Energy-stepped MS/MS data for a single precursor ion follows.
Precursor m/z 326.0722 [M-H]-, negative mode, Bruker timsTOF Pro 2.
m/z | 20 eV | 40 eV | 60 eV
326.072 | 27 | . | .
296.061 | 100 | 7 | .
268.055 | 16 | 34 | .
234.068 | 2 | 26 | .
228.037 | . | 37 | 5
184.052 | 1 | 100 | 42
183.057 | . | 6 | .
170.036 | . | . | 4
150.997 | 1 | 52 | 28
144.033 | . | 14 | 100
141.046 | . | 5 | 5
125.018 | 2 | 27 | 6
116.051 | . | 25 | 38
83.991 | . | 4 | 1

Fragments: 296.061 C14H10N5OS-; 150.997 C6H3N2OS-; 125.018 C5H5N2S-
Formula: C15H13N5O2S
Smiles: O=C(Nc1nc2c(s1)COCC2)c1ccc(-n2ccnn2)cc1
